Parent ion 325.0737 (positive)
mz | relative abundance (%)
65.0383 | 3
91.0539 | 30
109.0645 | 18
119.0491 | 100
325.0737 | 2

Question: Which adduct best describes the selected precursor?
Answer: [M+H]+
Question: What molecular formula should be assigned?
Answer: C18H13ClN2O2
Question: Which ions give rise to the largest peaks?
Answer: 119.0491 C8H7O+, 109.0645 C7H9O+, 91.0539 C7H7+
Question: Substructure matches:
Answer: ester, benzene ring, aryl chloride
Question: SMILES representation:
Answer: Cc1ccc(C(=O)Oc2cc(Cl)nnc2-c2ccccc2)cc1
Question: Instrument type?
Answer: Orbitrap ID-X
Question: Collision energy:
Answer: NCE 15/20/60 merged
